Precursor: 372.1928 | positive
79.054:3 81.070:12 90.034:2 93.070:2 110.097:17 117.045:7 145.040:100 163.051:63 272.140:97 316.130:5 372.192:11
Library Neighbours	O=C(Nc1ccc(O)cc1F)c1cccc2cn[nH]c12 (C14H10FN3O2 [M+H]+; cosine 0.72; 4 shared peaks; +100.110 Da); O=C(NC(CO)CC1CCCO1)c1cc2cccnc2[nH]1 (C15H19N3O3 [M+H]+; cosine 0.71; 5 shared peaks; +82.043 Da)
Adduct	[M+H]+
Neutral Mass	371.1845
Formula	C20H25N3O4
Precursor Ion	C20H26N3O4+
Fragments	272.140 C15H18N3O2+; 163.051 C8H7N2O2+; 145.040 C8H5N2O+; 110.097 C7H12N+; 81.070 C6H9+
Neutral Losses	C5H8O2 (a Boc group, as isobutene + CO2) to 272.140
Rdbe	10
Smiles	C12CN(C(=O)OC(C)(C)C)CC1CCC2OC(=O)c1cn2ccccc2n1
Instrument	Bruker timsTOF Pro 2
Collision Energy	stepped 20/40/60 eV
Ccs	185.2
